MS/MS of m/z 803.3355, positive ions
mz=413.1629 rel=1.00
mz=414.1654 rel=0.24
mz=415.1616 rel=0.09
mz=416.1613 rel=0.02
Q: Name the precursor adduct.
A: [2M+Na]+
Q: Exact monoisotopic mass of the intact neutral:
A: 390.1726
Q: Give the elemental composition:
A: C19H26N4O3S
Q: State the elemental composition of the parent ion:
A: C38H52N8NaO6S2+
Q: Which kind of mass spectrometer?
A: Bruker timsTOF Pro 2
Q: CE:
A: 40 eV
Q: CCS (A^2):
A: 275.3
